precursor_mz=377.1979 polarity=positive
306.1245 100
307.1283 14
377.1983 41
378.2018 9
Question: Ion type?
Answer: [M+H]+
Question: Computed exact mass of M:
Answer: 376.1899
Question: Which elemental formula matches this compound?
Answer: C22H24N4O2
Question: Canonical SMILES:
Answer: Cc1cccc(NCc2cc(=O)n3cccc(C)c3n2)c1C(=O)N1CCCC1
Question: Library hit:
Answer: 9-methyl-2-({[3-methyl-2-(pyrrolidine-1-carbonyl)phenyl]amino}methyl)-4H-pyrido[1,2-a]pyrimidin-4-one
Question: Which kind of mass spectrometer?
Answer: Bruker timsTOF Pro 2
Question: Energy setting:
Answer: 20 eV
Question: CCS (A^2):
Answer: 185.1
